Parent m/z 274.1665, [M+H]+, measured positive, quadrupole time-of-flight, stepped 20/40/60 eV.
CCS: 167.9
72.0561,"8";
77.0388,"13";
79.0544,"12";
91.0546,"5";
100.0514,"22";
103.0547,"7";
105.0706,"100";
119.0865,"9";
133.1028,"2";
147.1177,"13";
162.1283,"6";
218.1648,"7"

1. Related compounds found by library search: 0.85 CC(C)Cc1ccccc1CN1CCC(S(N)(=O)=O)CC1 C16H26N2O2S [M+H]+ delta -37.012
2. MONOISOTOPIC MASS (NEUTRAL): 273.1590
3. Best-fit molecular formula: C14H19N5O
4. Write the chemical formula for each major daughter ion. 147.1177 C11H15+, 79.0544 C6H7+, 77.0388 C6H5+
5. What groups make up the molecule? amide, benzene ring
6. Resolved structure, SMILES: Cc1cccc(C(C)(C)CNC(=O)Cn2cnnn2)c1
